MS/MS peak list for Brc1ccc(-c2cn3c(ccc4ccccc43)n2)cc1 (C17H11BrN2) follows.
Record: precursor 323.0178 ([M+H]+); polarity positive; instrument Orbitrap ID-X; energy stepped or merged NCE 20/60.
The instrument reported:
Dominant (over 30%): 244.0994 [C17H12N2+], 323.0176 [C17H12BrN2+]
Intermediate (5 to 30%): 128.0493, 243.0916 [C17H11N2+]
